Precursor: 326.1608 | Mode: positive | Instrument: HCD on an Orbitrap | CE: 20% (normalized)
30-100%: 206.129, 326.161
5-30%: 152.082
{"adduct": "[M+H]+", "candidate_formulas": "C17H19N5O2 (-1.1 ppm), C12H19F4N5O (+2.9 ppm), C14H25F2NO3S (+3.7 ppm), C12H22F3N5S (-3.9 ppm); 15 CHNOPSFCl formulas within 5 ppm", "formula": "C17H19N5O2", "fragments": "206.129 C11H16N3O+, 152.082 C7H10N3O+", "groups": "methoxy, nitrile, pyridine, piperidine, pyrimidine", "smiles": "COc1cc(N2CCCC(COc3cc(C#N)ccn3)C2)ncn1", "name": "2-{[1-(6-methoxypyrimidin-4-yl)piperidin-3-yl]methoxy}pyridine-4-carbonitrile"}
